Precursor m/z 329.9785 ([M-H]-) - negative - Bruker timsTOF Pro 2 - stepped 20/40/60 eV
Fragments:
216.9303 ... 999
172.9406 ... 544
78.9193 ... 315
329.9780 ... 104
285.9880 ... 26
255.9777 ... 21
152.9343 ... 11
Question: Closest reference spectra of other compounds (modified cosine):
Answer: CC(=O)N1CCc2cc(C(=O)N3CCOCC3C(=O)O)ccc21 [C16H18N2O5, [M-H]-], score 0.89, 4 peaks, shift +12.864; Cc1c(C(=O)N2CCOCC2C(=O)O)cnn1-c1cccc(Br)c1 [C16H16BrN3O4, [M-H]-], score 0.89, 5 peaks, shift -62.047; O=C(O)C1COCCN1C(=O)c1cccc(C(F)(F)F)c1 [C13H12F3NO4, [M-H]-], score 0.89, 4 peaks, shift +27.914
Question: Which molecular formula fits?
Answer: C12H11BrFNO4
Question: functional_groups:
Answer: carboxylic acid, amide, benzene ring, morpholine, aryl fluoride, aryl bromide
Question: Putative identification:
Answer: 4-(4-bromo-3-fluorobenzoyl)morpholine-3-carboxylic acid
Question: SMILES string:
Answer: O=C(O)C1COCCN1C(=O)c1ccc(Br)c(F)c1
